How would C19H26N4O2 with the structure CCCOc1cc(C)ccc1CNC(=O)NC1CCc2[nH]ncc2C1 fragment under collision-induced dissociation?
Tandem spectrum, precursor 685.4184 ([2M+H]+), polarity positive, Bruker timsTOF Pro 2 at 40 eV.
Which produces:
- ABUNDANT, > 30 %: 163.1119
- LESS ABUNDANT, 5–30 %: 121.0648,164.0805,343.2137
Collision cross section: 267.3
